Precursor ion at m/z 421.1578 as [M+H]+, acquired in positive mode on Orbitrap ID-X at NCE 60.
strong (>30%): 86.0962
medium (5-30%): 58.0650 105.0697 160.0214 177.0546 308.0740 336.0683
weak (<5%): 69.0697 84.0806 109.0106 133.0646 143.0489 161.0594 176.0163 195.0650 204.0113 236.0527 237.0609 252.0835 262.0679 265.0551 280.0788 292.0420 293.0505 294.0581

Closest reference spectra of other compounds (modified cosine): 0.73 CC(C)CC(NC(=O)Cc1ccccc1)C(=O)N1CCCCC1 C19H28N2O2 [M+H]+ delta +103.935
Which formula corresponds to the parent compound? C24H24N2O3S
Ring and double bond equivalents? 14
Class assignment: Organoheterocyclic compounds > Benzopyrans > 1-benzopyrans
Detected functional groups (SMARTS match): phenol; tertiary amine; benzene ring; piperidine; thiazole
Name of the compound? SZL P1-41
Tentative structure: CCc1cc2c(=O)c(-c3nc4ccccc4s3)coc2c(CN2CCCCC2)c1O
